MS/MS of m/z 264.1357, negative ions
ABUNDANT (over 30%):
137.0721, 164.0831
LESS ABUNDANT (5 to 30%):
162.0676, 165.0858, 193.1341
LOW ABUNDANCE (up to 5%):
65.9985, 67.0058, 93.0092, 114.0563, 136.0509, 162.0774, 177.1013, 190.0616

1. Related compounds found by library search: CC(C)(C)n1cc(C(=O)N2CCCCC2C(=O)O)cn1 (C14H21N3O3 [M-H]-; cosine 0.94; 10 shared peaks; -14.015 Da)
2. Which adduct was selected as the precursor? [M-H]-
3. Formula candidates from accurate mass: C13H19N3O3 (+1.3 ppm), C11H21F2N3S (+2.1 ppm), C11H24NO4P (-5.0 ppm), C11H16FN7 (-8.1 ppm); 10 CHNOPSFCl formulas within 10 ppm
4. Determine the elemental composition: C13H19N3O3
5. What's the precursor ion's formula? C13H18N3O3-
6. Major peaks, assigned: 193.1341 C11H17N2O-, 164.0831 C8H10N3O-, 137.0721 C7H9N2O-
7. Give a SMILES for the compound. CC(C)(C)n1cc(C(=O)N2CCCC2C(=O)O)cn1
8. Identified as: (2R)-1-(1-tert-butyl-1H-pyrazole-4-carbonyl)pyrrolidine-2-carboxylic acid
9. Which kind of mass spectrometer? Bruker timsTOF Pro 2
10. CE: 40 eV
11. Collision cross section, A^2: 166.1
